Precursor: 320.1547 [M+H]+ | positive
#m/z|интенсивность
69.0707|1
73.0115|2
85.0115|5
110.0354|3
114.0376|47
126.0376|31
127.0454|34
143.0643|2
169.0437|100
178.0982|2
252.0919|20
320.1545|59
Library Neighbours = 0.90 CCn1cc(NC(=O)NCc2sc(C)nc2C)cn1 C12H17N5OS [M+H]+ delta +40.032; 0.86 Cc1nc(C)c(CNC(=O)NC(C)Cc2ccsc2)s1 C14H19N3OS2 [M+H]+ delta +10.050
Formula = C15H21N5OS
Fragments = 252.0919 C10H14N5OS+; 169.0437 C7H9N2OS+; 127.0454 C6H9NS+; 126.0376 C6H8NS+; 114.0376 C5H8NS+
Smiles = c1nn(C(C)C2CC2)cc1NC(=O)NCc1sc(C)nc1C
Instrument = Bruker timsTOF Pro 2
Collision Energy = stepped 20/40/60 eV
Ccs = 185.8
